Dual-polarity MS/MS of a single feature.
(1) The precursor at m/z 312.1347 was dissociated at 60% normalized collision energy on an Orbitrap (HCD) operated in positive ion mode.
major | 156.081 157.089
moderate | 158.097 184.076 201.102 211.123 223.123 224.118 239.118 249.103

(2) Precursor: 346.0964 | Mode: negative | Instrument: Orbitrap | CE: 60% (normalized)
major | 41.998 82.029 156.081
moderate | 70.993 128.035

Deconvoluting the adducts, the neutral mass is 311.1274 from 312.1347 as [M+H]+; 311.1270 from 346.0964 as [M+Cl]-.
{"formula": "C17H17N3O3", "fragments": "from the [M+Cl]- precursor, 156.081 C11H10N-; 82.029 C4H4NO-; 41.998 CNO-", "smiles": "Cc1ccc2nc(C)cc(C(=O)NC3CCC(=O)NC3=O)c2c1"}
